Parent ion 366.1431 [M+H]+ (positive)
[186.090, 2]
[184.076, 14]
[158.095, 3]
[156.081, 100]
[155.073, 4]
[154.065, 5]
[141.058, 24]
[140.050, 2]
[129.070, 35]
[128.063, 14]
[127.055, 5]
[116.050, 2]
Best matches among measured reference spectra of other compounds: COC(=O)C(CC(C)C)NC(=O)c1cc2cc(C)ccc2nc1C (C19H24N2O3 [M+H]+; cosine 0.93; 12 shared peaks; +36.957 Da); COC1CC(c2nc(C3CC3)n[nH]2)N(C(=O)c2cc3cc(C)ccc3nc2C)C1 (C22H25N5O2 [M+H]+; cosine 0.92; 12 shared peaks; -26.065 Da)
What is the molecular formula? C18H18F3N3O2
Label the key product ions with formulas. 158.095 C11H12N+; 155.073 C11H9N+; 154.065 C11H8N+; 127.055 C10H7+
Enter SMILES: Cc1ccc2cc(C(=O)N3CC(CNC(=O)C(F)(F)F)C3)c(C)nc2c1
MS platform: Bruker timsTOF Pro 2
CE: 60 eV
Collision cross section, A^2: 181.2
